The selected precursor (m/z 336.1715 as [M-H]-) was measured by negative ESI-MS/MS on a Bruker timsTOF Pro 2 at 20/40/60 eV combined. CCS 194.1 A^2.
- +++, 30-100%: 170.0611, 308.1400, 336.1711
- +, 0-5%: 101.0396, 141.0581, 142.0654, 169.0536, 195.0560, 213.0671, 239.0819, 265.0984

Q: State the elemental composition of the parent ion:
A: C20H22N3O2-
Q: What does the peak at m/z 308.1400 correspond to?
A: C18H18N3O2-
Q: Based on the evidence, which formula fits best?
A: C20H23N3O2
Q: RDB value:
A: 11
Q: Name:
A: N-(1-cyclopropylpiperidin-4-yl)-2-oxo-6-phenyl-1,2-dihydropyridine-3-carboxamide
Q: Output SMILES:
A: O=C(NC1CCN(C2CC2)CC1)c1ccc(-c2ccccc2)[nH]c1=O
